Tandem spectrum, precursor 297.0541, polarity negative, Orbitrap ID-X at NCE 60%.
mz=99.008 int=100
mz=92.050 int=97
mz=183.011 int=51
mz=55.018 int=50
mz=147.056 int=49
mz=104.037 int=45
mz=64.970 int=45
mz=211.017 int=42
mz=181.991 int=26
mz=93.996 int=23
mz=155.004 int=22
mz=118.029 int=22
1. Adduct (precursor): [M-H]-
2. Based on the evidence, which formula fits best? C12H14N2O5S
3. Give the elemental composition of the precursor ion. C12H13N2O5S-
4. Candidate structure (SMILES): CNS(=O)(=O)c1ccc(N2CC(C(=O)O)CC2=O)cc1
